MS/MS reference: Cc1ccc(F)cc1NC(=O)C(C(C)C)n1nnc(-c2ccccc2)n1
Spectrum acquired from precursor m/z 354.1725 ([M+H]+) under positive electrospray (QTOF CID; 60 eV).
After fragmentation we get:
```text
MZ: 166.103 | intensity: 0.04 | id: C10H13FN+
MZ: 152.051 | intensity: 0.09 | id: C8H7FNO+
MZ: 147.067 | intensity: 0.04 | id: C7H7N4+
MZ: 126.071 | intensity: 0.04 | id: C7H9FN+
MZ: 125.040 | intensity: 0.03
MZ: 124.056 | intensity: 0.77 | id: C7H7FN+
MZ: 119.061 | intensity: 0.06
MZ: 111.048 | intensity: 0.04 | id: C6H6FN+
MZ: 109.045 | intensity: 1.00 | id: C7H6F+
MZ: 104.050 | intensity: 0.24 | id: C7H6N+
MZ: 97.045 | intensity: 0.13 | id: C6H6F+
MZ: 90.047 | intensity: 0.12
MZ: 89.039 | intensity: 0.05 | id: C7H5+
MZ: 83.049 | intensity: 0.03 | id: C5H7O+
MZ: 83.029 | intensity: 0.19
MZ: 77.039 | intensity: 0.08 | id: C6H5+
```
